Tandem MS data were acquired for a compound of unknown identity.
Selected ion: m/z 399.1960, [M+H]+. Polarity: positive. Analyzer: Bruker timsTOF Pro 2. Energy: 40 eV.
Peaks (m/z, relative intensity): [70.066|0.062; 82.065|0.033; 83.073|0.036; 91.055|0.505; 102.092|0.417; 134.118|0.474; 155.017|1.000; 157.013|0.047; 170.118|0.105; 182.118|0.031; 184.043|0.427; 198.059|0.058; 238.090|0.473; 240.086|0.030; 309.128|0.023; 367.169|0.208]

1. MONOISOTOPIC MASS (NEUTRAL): 398.1875
2. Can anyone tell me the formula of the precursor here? C19H31N2O5S+
3. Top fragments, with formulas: 238.090 C12H16NO2S+; 184.043 C8H10NO2S+; 155.017 C7H7O2S+; 134.118 C6H16NO2+; 91.055 C7H7+
4. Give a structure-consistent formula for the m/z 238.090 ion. C12H16NO2S+
5. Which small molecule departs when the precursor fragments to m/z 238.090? C7H15NO3
6. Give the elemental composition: C19H30N2O5S
7. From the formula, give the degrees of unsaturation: 6
8. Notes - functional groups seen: amide; methoxy; sulfonamide; benzene ring; piperidine
9. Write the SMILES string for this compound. O=S(=O)(c1ccc(C)cc1)N1CCCC(C(=O)N(CCOC)CCOC)C1
10. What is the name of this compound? N,N-bis(2-methoxyethyl)-1-(4-methylbenzenesulfonyl)piperidine-3-carboxamide
